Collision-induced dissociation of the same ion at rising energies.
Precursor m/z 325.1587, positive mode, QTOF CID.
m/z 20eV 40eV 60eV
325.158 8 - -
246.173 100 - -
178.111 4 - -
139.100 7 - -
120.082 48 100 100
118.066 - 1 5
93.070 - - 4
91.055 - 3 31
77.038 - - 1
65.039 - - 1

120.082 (C8H10N+) becomes the base peak at high energy, while 246.173 (C15H22N2O+) holds that role at low energy.
1. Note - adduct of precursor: [M+H]+
2. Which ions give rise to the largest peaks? 246.173 C15H22N2O+, 120.082 C8H10N+, 91.055 C7H7+
3. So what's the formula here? C16H24N2O3S
4. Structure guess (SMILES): Cc1ccccc1N(CC(=O)N(C)C1CCCC1)S(C)(=O)=O
5. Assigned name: N-cyclopentyl-N-methyl-2-[N-(2-methylphenyl)methanesulfonamido]acetamide
